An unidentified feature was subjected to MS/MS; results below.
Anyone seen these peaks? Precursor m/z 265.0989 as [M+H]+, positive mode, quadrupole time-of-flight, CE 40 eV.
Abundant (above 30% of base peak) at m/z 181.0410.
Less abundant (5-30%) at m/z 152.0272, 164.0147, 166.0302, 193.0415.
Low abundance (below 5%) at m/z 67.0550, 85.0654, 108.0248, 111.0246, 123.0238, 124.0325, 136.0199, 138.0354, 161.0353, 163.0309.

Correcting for [M+H]+, the parent compound comes out at 265.0989 - 1.0073 = 264.0916 Da.
26 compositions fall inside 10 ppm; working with C13H13FN2O3 (+2.3 ppm; RDBE 8).
Sub-formulas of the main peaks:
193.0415 C9H6FN2O2+, loss of C4H8O
181.0410 C8H6FN2O2+, loss of C5H8O
164.0147 C8H3FNO2+, loss of C5H11NO
163.0309 C8H4FN2O+, loss of C5H10O2
Fragment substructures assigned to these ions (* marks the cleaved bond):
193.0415 *C(*)n1ncc2c(O)ccc(F)c2c1=O
181.0410 *n1ncc2c(O)ccc(F)c2c1=O
163.0309 *c1ccc(F)c2c(=O)n(*)ncc12
Output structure O=c1c2c(F)ccc(O)c2cnn1C1CCCOC1, formula C13H13FN2O3.
